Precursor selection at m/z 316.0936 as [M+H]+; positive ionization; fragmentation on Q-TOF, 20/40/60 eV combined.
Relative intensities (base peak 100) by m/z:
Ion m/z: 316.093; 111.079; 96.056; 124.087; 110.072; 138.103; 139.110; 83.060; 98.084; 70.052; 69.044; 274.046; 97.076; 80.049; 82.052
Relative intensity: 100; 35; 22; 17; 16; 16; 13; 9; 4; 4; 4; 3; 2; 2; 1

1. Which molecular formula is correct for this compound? C13H15F2N3O2S
2. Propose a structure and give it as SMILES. CC(C)c1nn(C)cc1NS(=O)(=O)c1ccc(F)cc1F
